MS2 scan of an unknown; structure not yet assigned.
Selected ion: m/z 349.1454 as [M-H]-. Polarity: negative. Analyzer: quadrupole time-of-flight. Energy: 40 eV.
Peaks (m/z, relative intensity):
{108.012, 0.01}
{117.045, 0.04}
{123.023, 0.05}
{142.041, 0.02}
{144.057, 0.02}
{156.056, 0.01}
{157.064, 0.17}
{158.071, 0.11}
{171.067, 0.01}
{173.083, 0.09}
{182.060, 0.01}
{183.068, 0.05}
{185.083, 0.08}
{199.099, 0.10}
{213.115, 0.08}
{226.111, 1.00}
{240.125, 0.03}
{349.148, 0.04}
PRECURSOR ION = C15H21N6O2S-
FRAGMENTS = 226.111 C12H12N5-, 213.115 C12H13N4-, 199.099 C11H11N4-, 185.083 C10H9N4-, 123.023 C2H7N2O2S-
FORMULA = C15H22N6O2S
SMILES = CN(C)S(=O)(=O)N1CCN(Cc2nc(N)c3ccccc3n2)CC1
